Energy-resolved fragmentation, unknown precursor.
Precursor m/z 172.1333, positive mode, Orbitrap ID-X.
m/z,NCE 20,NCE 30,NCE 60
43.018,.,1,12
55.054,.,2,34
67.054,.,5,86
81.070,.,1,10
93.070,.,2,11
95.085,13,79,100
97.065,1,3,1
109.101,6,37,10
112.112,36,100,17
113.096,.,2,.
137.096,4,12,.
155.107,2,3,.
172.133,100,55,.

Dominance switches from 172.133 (C9H18NO2+) to 95.085 (C7H11+) across the collision energy range.
- Anyone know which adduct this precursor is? [M+H]+
- Note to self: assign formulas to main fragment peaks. 137.096 C9H13O+; 112.112 C7H14N+; 109.101 C8H13+; 95.085 C7H11+; 93.070 C7H9+; 81.070 C6H9+; 67.054 C5H7+; 55.054 C4H7+
- Formula: C9H17NO2
- What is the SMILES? CC1(C)CCC(C)(CC(=O)O)N1
- Which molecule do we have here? 2-(2,5,5-trimethylpyrrolidin-2-yl)acetic acid
